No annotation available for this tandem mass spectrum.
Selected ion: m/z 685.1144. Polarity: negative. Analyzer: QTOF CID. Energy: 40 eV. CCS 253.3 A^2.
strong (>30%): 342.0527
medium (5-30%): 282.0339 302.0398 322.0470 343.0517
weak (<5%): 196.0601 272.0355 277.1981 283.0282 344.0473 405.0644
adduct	[2M-H]-
formula	C14H12F3N3O2S
smiles	O=C(CCC(F)(F)F)Nc1ccc(C(=O)Nc2nccs2)cc1
